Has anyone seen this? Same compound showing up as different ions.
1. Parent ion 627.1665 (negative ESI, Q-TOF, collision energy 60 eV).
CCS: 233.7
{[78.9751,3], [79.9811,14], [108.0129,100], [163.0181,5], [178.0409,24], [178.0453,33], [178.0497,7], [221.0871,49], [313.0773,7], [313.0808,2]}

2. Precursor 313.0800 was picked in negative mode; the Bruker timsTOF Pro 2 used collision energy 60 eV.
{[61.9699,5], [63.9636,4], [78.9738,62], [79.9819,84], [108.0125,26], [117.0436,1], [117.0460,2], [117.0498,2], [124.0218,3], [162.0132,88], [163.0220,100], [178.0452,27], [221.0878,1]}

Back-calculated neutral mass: 314.0869 from 627.1665 as [2M-H]-; 314.0873 from 313.0800 as [M-H]-.
formula	C12H18N4O2S2
fragments	from the [2M-H]- precursor, 221.0871 C10H13N4S-, 178.0453 C8H8N3S-, 108.0129 C2H6NO2S-, 79.9811 H2NO2S-, 78.9751 HNO2S-
smiles	CCc1cc2c(NCCNS(=O)(=O)CC)ncnc2s1
